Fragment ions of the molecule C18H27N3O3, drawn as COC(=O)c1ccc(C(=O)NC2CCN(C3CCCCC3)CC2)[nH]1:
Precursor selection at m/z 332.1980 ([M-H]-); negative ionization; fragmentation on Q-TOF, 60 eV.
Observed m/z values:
64.020 14
65.027 29
66.036 7
78.035 21
92.015 42
94.030 56
106.029 6
109.017 91
124.040 100
167.046 3
193.062 9
